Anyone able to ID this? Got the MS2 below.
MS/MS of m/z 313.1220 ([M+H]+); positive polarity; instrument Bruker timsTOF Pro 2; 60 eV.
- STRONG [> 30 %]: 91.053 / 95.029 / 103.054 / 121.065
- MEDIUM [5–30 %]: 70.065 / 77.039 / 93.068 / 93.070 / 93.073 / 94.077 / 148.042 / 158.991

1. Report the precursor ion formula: C14H21N2O4S+
2. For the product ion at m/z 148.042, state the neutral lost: C9H11NO2
3. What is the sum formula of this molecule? C14H20N2O4S
4. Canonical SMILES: CS(=O)(=O)N1CCCC1C(=O)NC1CCCc2occc21
